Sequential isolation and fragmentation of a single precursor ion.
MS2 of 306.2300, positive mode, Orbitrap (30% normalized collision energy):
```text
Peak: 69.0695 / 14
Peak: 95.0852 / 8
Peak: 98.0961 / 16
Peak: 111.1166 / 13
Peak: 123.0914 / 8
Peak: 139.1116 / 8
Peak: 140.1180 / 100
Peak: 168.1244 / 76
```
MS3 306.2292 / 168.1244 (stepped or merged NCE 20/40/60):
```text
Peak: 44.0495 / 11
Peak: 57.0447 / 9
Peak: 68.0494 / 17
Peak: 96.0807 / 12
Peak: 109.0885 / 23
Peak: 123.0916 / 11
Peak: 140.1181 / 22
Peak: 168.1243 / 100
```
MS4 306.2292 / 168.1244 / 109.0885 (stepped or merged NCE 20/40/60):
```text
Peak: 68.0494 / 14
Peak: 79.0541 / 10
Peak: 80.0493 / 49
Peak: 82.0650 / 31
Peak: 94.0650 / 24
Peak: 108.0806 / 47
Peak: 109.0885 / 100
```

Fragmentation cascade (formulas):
C16H28N5O+, minus C9H14O gives C7H14N5+, minus H3N4 gives C7H11N+
1. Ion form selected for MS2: [M+H]+
2. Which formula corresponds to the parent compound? C16H27N5O
3. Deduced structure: CC1CCCCC1CC(=O)N1CCCC(Cc2nn[nH]n2)C1
